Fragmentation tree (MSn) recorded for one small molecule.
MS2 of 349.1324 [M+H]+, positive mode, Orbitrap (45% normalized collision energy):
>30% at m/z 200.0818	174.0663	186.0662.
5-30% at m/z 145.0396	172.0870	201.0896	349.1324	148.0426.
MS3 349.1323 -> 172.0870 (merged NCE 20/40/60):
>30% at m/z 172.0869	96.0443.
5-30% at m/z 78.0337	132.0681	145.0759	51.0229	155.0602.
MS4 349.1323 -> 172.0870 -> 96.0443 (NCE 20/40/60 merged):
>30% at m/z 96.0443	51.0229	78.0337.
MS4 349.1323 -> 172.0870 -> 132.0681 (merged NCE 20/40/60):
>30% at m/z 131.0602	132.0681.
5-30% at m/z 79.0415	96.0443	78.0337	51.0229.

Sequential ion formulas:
C16H21N4O3S+ -(C6H11NO3S)-> C10H10N3+ -(C2H2N)-> C8H8N2+
FORMULA: C16H20N4O3S
NAME: N-methyl-N-[(1-{4-oxo-4H-pyrido[1,2-a]pyrimidin-2-yl}azetidin-3-yl)methyl]cyclopropanesulfonamide
SMILES: CN(CC1CN(c2cc(=O)n3ccccc3n2)C1)S(=O)(=O)C1CC1
